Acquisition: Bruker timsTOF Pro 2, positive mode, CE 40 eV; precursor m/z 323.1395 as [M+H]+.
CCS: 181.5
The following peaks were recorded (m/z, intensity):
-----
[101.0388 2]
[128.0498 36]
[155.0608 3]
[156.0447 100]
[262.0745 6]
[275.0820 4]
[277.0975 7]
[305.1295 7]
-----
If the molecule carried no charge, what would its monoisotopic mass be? 322.1317. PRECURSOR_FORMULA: C19H19N2O3+. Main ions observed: 305.1295 C19H17N2O2+; 156.0447 C10H6NO+; 128.0498 C9H6N+. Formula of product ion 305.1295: C19H17N2O2+. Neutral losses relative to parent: H2O (water) to 305.1295. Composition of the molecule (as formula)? C19H18N2O3. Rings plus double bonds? 12. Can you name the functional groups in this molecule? amide; methoxy; benzene ring; pyridine. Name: N-(4-ethoxy-3-methoxyphenyl)quinoline-8-carboxamide. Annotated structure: CCOc1ccc(NC(=O)c2cccc3cccnc23)cc1OC.
